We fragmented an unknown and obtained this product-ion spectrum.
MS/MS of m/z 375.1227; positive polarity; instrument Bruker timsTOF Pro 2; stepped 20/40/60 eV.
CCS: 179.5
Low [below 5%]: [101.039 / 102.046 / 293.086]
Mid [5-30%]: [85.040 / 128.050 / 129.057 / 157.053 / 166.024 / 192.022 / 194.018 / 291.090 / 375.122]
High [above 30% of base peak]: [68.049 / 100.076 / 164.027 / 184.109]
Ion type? [M+H]+. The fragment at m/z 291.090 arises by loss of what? C3H4N2O. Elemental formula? C18H19ClN4O3. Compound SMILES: COC1CC(c2nnc(C)o2)N(C(=O)Cc2c[nH]c3cc(Cl)ccc23)C1.
